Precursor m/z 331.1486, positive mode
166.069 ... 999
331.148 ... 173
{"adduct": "[M+H]+", "formula": "C18H22N2O2S", "smiles": "COc1ccc(CC(=O)NC2(c3nc(C)cs3)CCCC2)cc1", "name": "2-(4-methoxyphenyl)-N-[1-(4-methyl-1,3-thiazol-2-yl)cyclopentyl]acetamide", "instrument": "Bruker timsTOF Pro 2", "collision_energy": "20 eV", "ccs": "178.0"}
